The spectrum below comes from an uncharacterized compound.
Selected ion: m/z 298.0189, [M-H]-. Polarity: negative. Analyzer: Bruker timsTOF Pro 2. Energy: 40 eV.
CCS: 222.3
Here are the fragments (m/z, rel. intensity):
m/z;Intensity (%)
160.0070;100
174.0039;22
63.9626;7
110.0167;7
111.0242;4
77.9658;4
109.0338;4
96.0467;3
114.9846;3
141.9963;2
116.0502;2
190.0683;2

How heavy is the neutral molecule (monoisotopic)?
299.0264
Assign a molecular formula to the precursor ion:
C12H9FNO5S-
Which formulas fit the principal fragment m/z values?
174.0039 C6H5FNO2S-, 160.0070 C5H6NO3S-, 77.9658 NO2S-, 63.9626 O2S-
Ion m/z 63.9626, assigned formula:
O2S-
Which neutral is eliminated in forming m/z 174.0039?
C6H4O3
Provide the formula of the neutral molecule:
C12H10FNO5S
Calc. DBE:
8
Which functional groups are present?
carboxylic acid; sulfonamide; benzene ring; furan; aryl fluoride
Molecular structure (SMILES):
O=C(O)c1ccc(F)c(S(=O)(=O)NCc2ccco2)c1
